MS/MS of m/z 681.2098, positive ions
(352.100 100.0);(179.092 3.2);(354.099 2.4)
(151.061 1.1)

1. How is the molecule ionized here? [2M+Na]+
2. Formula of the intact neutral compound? C15H20FNO4S
3. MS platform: Bruker timsTOF Pro 2
4. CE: 40 eV
5. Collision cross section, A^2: 239.2
